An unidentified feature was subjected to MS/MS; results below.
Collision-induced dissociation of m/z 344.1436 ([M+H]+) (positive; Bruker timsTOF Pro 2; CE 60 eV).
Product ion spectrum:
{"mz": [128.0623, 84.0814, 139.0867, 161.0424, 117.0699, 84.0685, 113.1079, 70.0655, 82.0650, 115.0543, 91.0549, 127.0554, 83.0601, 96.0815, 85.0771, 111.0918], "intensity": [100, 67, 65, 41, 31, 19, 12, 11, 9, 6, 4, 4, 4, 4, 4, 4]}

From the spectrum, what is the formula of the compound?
C18H21N3O2S
Moieties:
lactam, urea, benzene ring, piperazine, thiophene
Write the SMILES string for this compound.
O=C(NCCc1csc2ccccc12)N1CCN(C2CC2)C(=O)C1
